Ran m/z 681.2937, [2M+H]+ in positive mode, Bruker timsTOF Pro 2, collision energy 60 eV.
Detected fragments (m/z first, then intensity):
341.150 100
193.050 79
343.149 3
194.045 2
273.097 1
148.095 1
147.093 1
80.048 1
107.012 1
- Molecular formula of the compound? C19H20N2O4
- Substructures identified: amide, methoxy, benzene ring, pyridine, pyrrolidine
- Can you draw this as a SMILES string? COc1cc(C(=O)N2CCCC2c2ccncc2)cc2c1OCCO2
